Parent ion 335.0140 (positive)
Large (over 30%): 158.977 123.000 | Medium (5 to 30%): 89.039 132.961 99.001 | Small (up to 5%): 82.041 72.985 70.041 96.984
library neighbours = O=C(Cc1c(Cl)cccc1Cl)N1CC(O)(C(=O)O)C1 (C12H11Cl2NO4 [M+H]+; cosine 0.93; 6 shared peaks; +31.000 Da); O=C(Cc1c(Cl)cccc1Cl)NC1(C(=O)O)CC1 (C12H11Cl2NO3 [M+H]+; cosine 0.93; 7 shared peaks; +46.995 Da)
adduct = [M+H]+
candidate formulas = C19H8Cl2N2 (+0.8 ppm), C11H12Cl2N4O2S (+2.8 ppm), C13H8FN4O2PS (-6.7 ppm), C13H15ClO4S2 (-9.9 ppm); 116 CHNOPSFCl formulas within 10 ppm
formula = C11H12Cl2N4O2S
groups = sulfonamide, benzene ring, aryl chloride
smiles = CN(Cc1nnc[nH]1)S(=O)(=O)Cc1ccc(Cl)c(Cl)c1
name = 1-(3,4-dichlorophenyl)-N-methyl-N-[(4H-1,2,4-triazol-3-yl)methyl]methanesulfonamide
instrument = Bruker timsTOF Pro 2
collision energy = 60 eV
ccs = 168.9
